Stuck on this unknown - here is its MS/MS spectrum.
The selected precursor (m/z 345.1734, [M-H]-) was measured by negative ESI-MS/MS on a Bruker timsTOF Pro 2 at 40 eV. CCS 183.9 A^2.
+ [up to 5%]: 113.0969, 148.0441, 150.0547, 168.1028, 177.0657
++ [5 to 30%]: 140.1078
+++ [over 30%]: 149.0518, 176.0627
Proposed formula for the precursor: C18H22FN4O2-
What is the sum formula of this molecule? C18H23FN4O2
Which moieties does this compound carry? amide; benzene ring; pyrazole; aryl fluoride
Connectivity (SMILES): CC(C)(C)C(=O)NCCCC(=O)Nc1cc(F)ccc1-n1cccn1
